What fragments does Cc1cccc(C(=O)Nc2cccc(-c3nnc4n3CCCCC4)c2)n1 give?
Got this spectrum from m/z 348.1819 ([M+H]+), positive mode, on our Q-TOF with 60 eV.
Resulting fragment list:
mz,intensity
65.0385,9
78.0337,2
90.0338,3
92.0496,100
94.0656,10
145.0401,41
157.0631,2
160.0512,3
171.0561,4
187.0622,2
199.0621,18
200.0697,58
212.1186,4
213.0779,53
226.0845,3
227.0935,5
239.0933,2
240.0999,3
255.1245,49
CCS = 190.4
